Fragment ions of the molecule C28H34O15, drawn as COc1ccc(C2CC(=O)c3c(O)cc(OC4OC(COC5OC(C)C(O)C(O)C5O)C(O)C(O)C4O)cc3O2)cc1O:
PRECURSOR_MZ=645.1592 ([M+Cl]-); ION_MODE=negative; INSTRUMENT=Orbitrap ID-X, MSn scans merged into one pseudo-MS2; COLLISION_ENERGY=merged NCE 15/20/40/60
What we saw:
301.0700=100
164.0113=33 "C8H4O4-"
151.0035=19 "C7H3O4-"
108.0216=15 "C6H4O2-"
286.0468=14
242.0576=13 "C14H10O4-"
609.1815=13 "C28H33O15-"
136.0165=12 "C7H4O3-"
174.0318=8 "C10H6O3-"
199.0396=7
134.0372=7 "C8H6O2-"
125.0242=7 "C6H5O3-"
201.0188=6 "C11H5O4-"
107.0138=6 "C6H3O2-"
65.0032=6 "C4HO-"
257.0810=5 "C15H13O4-"
